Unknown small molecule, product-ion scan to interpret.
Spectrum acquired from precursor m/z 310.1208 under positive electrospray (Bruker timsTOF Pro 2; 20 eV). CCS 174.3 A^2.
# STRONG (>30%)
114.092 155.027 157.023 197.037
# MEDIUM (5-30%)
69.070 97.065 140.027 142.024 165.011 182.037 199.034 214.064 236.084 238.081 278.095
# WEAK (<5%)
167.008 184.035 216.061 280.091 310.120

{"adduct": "[M+H]+", "neutral_mass": "309.1132", "precursor_ion": "C16H21ClNO3+", "fragments": "197.037 C10H10ClO2+, 155.027 C8H8ClO+, 114.092 C6H12NO+", "formula": "C16H20ClNO3", "rdbe": "7", "groups": "ester; amide; methoxy; benzene ring; aryl chloride", "smiles": "COC(=O)CC(NC(=O)C1CCCC1)c1ccc(Cl)cc1"}
